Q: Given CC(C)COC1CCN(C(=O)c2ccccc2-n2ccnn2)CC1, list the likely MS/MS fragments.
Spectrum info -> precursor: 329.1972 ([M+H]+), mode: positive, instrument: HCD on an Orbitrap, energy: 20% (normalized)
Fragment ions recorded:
#peak_mz | RA
301.1916 | 100.0
172.0508 | 23.9
146.0601 | 20.8
162.0551 | 19.3
144.0445 | 11.0
227.1184 | 10.3
84.0808 | 7.0
57.0699 | 6.4
